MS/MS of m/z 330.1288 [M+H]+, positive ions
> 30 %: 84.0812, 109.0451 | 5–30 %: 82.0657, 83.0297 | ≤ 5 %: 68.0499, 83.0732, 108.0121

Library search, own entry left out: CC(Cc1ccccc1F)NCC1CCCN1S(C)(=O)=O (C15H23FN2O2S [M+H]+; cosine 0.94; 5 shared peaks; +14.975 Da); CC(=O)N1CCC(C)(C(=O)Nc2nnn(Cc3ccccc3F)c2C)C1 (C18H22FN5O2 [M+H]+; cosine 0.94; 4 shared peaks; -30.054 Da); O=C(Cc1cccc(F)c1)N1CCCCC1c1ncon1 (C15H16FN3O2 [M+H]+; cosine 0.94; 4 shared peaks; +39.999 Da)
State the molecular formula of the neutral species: C14H20FN3O3S
Groups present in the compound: sulfonamide; urea; benzene ring; pyrrolidine; aryl fluoride
Elucidated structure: C(=O)(NCc1ccc(F)cc1)NCC1CCN(S(C)(=O)=O)C1
Chemical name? 1-[(4-fluorophenyl)methyl]-3-[(1-methanesulfonylpyrrolidin-3-yl)methyl]urea
MS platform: Bruker timsTOF Pro 2
CE: 60 eV
CCS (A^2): 170.7
